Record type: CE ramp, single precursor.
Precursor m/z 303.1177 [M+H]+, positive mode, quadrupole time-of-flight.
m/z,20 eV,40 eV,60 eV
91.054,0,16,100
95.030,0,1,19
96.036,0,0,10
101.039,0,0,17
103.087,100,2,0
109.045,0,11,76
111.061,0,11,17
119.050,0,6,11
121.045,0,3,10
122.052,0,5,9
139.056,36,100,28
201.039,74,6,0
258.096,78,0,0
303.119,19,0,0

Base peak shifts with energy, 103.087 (C4H11N2O+) first, then 91.054 (C7H7+) at the top of the ramp.
Peak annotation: 258.096 C12H17FNO2S+, 201.039 C9H10FO2S+, 109.045 C7H6F+, 103.087 C4H11N2O+, 101.039 C8H5+, 95.030 C6H4F+, 91.054 C7H7+. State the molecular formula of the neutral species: C13H19FN2O3S. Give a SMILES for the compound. CCC(NC(C)c1ccc(S(C)(=O)=O)c(F)c1)C(N)=O.
